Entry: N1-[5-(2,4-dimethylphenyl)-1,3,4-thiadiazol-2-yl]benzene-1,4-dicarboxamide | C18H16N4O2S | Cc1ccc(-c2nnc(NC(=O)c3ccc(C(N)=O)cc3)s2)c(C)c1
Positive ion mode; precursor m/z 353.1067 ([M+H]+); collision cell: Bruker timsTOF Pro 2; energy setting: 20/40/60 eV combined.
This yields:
strong (>30%): 103.018 148.040 353.107
medium (5-30%): 120.045 132.081 249.103 336.081
